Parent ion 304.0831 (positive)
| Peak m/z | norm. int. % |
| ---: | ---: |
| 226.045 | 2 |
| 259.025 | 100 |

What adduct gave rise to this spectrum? [M+H]+. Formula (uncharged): C16H17NOS2. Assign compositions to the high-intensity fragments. 259.025 C14H11OS2+. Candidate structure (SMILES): Cc1sc(CN(C)C)c2c1C(=O)c1ccccc1CS2. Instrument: Orbitrap ID-X. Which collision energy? 20% (normalized).
